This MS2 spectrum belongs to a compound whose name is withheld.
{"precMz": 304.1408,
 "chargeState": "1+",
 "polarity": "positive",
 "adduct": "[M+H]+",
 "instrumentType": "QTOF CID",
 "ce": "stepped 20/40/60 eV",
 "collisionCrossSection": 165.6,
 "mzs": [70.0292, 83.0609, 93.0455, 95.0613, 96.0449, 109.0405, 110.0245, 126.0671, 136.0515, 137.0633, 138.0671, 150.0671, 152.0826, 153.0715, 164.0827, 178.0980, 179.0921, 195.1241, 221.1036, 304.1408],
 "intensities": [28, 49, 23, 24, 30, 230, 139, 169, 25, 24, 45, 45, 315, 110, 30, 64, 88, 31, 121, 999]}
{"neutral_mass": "303.1331", "precursor_ion": "C14H18N5O3+", "formula": "C14H17N5O3", "rdbe": "9", "groups": "amide, methoxy, aniline nitrogen, piperazine, pyrimidine", "smiles": "COc1ccnc(N2CCN(C(=O)c3cc(C)on3)CC2)n1"}
